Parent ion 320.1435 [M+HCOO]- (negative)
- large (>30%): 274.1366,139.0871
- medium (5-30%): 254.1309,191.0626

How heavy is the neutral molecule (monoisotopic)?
275.1445
Candidate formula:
C12H19F2N3O2
In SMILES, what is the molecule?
CC(F)(F)CCNC(=O)N1CCN(C2CC2)C(=O)C1
Instrument:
Bruker timsTOF Pro 2
Energy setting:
stepped 20/40/60 eV
CCS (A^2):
184.3
